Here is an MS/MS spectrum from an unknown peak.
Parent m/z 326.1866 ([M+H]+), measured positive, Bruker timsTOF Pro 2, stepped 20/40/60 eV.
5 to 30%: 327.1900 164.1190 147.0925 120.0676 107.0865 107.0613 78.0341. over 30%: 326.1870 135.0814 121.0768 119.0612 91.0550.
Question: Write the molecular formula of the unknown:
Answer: C19H23N3O2
Question: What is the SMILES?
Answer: Cc1ccc(OC(C)C(=O)N2CCN(c3ccccn3)CC2)cc1
